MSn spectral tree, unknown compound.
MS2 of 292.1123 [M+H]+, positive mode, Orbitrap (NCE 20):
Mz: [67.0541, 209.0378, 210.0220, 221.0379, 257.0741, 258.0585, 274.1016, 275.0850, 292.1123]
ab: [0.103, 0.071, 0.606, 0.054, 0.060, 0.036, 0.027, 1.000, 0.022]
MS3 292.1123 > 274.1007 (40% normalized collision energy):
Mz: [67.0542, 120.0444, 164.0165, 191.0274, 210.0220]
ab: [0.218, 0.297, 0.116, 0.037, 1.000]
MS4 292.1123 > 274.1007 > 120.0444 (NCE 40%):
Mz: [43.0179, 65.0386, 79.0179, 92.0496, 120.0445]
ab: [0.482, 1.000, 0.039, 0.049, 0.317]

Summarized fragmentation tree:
C14H18N3O2S+ -(H2O)-> C14H16N3OS+
formula: C14H17N3O2S
smiles: Cc1ccc(-c2nc(C(=O)NCC(N)C3CC3)cs2)o1
name: N-(2-amino-2-cyclopropylethyl)-2-(5-methylfuran-2-yl)-1,3-thiazole-4-carboxamide
